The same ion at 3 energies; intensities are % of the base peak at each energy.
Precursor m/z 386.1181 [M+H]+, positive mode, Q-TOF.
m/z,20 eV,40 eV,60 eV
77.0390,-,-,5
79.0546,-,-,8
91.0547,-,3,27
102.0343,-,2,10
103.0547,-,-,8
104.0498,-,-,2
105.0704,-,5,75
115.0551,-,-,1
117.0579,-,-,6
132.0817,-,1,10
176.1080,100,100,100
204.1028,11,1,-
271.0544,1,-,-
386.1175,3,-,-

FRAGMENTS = 204.1028 C12H14NO2+, 176.1080 C11H14NO+, 91.0547 C7H7+
FORMULA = C19H19N3O4S
SMILES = N#Cc1cccc(S(=O)(=O)NC(C(=O)N2CCOCC2)c2ccccc2)c1
